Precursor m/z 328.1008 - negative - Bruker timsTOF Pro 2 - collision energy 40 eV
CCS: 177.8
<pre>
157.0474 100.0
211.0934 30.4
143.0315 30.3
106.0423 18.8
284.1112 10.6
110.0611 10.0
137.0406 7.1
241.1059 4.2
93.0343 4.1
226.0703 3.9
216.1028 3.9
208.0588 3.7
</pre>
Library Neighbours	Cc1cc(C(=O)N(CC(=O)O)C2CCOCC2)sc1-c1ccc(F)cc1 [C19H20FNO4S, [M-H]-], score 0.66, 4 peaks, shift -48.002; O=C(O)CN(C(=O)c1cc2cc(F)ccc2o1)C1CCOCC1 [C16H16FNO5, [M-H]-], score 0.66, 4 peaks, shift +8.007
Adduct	[M-H]-
Neutral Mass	329.1075
Candidate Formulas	C15H17F2NO5 (+1.8 ppm), C9H21FN5O3PS (-1.8 ppm), C9H18F2N5O4P (+5.0 ppm), C21H15NO3 (+8.8 ppm); 59 CHNOPSFCl formulas within 10 ppm
Formula	C15H17F2NO5
Neutral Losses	CO2 (carbon dioxide) to 284.1112
Groups	carboxylic acid, amide, benzene ring
Smiles	O=C(O)CC(=O)NC1(c2ccc(OC(F)F)cc2)CCOCC1
